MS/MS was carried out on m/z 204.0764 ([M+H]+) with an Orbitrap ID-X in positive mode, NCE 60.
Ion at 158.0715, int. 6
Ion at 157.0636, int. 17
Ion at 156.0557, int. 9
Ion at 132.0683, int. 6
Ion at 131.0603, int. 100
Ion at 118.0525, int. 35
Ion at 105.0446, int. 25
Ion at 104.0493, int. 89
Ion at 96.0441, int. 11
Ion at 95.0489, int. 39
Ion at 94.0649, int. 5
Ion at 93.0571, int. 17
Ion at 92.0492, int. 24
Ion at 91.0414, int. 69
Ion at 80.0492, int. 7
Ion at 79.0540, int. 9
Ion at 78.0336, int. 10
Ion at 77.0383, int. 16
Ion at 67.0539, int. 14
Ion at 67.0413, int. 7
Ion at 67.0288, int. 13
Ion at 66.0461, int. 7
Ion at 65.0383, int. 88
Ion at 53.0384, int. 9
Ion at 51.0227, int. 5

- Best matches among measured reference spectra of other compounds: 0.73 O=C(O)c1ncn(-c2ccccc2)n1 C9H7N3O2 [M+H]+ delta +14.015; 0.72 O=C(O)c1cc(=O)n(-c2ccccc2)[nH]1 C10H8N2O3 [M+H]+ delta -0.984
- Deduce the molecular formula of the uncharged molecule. C10H9N3O2
- Peak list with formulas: 158.0715 C9H8N3+; 157.0636 C9H7N3+; 156.0557 C9H6N3+
- Losses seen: CH2O2 (formic acid (or H2O + CO)) to 158.0715
- What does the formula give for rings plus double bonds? 8
- What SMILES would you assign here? O=C(O)c1cc2nccc(C3CC3)n2n1
